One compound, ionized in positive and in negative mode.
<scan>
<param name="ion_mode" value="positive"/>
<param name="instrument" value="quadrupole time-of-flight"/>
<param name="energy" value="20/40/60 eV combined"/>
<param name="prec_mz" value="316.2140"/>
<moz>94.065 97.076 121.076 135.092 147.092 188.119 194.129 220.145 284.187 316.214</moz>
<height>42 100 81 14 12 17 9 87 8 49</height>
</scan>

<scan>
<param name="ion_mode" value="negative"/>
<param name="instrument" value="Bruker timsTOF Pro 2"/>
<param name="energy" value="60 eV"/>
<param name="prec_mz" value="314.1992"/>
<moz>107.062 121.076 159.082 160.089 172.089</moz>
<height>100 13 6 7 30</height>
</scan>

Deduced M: 315.2067 from 316.2140 as [M+H]+; 315.2065 from 314.1992 as [M-H]-.
- Predicted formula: C17H25N5O
- What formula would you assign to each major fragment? from the [M+H]+ precursor, 220.145 C12H18N3O+; 188.119 C11H14N3+; 121.076 C7H9N2+; 97.076 C5H9N2+; 94.065 C6H8N+
- Structure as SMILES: [nH]1c(C2CC(OC)CN2Cc2cnc(CC)nc2)nc(C)c1C
- Which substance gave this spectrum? 5-{[(2S,4R)-2-(4,5-dimethyl-1H-imidazol-2-yl)-4-methoxypyrrolidin-1-yl]methyl}-2-ethylpyrimidine
